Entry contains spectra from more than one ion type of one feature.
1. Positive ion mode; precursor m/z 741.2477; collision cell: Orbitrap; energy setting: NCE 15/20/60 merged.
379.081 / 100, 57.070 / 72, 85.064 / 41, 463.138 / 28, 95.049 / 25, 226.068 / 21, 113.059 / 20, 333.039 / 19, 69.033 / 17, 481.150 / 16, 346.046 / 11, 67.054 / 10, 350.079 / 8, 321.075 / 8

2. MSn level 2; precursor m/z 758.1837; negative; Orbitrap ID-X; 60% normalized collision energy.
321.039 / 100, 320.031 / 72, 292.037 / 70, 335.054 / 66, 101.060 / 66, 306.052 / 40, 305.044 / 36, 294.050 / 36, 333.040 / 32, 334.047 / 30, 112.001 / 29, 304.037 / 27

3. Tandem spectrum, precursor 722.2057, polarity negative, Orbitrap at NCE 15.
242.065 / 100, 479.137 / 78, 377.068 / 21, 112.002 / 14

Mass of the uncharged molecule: 723.2139 from 741.2477 as [M+NH4]+; 723.2143 from 758.1837 as [M+Cl]-; 723.2130 from 722.2057 as [M-H]-.
- Molecular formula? C34H36F3NO13
- Major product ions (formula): from the [M-H]- precursor, 242.065 C8H11F3NO4-; 112.002 C2HF3NO-
- Structure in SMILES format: CCCCC(=O)OCC(=O)C1(O)Cc2c(O)c3c(c(O)c2C(OC2CC(NC(=O)C(F)(F)F)C(O)C(C)O2)C1)C(=O)c1c(OC)cccc1C3=O
- Compound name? Valrubicin
